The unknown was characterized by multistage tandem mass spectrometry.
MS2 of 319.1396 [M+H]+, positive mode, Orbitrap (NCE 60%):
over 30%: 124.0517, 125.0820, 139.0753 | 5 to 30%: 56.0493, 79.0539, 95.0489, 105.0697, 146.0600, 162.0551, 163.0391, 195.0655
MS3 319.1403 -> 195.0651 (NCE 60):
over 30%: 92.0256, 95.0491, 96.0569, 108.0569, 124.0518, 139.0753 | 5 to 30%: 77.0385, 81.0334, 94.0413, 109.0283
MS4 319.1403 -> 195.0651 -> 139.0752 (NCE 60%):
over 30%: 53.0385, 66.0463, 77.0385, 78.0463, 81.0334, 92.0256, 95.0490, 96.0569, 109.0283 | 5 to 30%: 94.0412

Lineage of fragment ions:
C15H19N4O4+ -(C5H8N4)-> C10H11O4+ -(C2O2)-> C8H11O2+
Question: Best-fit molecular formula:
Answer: C15H18N4O4
Question: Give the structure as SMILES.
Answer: COc1cc(OC)cc(C(C(=O)O)N2CCn3ncnc3C2)c1
Question: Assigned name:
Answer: 2-(3,5-dimethoxyphenyl)-2-{5H,6H,7H,8H-[1,2,4]triazolo[1,5-a]pyrazin-7-yl}acetic acid
